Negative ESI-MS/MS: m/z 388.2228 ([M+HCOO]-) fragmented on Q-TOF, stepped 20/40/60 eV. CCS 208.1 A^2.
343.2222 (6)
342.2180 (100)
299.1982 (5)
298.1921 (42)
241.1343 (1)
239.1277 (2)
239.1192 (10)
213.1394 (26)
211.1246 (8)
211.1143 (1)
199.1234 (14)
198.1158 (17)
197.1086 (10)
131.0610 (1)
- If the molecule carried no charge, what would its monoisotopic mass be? 343.2260
- State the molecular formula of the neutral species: C20H29N3O2
- Fragment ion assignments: 342.2180 C20H28N3O2-; 298.1921 C18H24N3O-; 239.1192 C15H15N2O-; 213.1394 C14H17N2-; 211.1246 C14H15N2-; 199.1234 C13H15N2-; 197.1086 C13H13N2-
- Which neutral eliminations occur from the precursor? CH2O2 (formic acid from the adduct) to 342.2180
- Degree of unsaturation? 8
- Predicted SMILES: CCN(CC(C)O)C(=O)Cn1c(C2CCCCC2)nc2ccccc21
